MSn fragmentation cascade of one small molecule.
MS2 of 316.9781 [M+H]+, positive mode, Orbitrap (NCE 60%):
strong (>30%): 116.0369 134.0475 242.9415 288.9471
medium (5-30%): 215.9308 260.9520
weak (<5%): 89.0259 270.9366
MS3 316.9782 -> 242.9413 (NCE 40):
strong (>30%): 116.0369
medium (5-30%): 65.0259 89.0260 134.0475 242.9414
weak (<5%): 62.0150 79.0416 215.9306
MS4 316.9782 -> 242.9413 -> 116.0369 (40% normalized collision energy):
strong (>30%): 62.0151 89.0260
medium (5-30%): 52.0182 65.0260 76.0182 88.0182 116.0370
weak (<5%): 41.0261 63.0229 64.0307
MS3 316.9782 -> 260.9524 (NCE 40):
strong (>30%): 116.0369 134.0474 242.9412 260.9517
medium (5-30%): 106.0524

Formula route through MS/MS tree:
C10H10IN2O2+ -(C3H6O2)-> C7H4IN2+ -(I)-> C7H4N2+
C10H10IN2O2+ -(C3H4O)-> C7H6IN2O+
FORMULA	C10H9IN2O2
SMILES	CCOC(=O)c1cccn2c(I)cnc12
